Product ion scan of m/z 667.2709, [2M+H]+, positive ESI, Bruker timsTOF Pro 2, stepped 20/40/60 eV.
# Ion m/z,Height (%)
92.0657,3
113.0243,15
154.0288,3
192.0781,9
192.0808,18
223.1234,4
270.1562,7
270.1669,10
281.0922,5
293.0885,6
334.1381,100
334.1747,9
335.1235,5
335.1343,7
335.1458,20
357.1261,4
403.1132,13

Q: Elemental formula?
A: C17H20FN3OS
Q: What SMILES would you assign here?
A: Cc1ncc(CN(C)C(=O)c2ccc(N3CCCC3)c(F)c2)s1
